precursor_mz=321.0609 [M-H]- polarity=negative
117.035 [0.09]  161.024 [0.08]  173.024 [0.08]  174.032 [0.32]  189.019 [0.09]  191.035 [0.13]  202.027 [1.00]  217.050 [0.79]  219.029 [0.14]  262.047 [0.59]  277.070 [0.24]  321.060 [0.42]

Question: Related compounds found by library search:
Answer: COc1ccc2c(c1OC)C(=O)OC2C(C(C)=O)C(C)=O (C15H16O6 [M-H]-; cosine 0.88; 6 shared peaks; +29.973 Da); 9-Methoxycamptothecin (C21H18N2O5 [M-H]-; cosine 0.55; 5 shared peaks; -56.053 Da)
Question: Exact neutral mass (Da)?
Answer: 322.0689
Question: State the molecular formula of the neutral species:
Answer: C15H14O8
Question: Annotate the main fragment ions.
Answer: 262.047 C13H10O6-; 217.050 C12H9O4-; 202.027 C11H6O4-
Question: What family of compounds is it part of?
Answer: Benzopyrans / 1-benzopyrans
Question: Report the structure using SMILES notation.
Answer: COC(=O)c1c(O)c(O)cc2oc3c(c(=O)c12)COC(C)(O)C3
Question: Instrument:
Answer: Orbitrap ID-X, MSn scans merged into one pseudo-MS2
Question: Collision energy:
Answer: NCE 20/30/40/60 merged
